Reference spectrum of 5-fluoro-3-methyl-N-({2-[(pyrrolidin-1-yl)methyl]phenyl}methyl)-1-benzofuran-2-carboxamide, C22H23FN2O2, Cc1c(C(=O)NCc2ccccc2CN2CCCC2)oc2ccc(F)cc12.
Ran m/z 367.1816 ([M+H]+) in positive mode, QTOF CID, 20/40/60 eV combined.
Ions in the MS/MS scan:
177.035 | 100.0 C10H6FO2+; 367.182 | 60.6 C22H24FN2O2+; 121.045 | 12.0 C8H6F+; 105.070 | 10.9 C8H9+; 101.039 | 9.2 C8H5+; 296.108 | 5.5 C18H15FNO2+; 118.065 | 3.9 C8H8N+; 149.040 | 3.4 C9H6FO+
CCS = 188.9
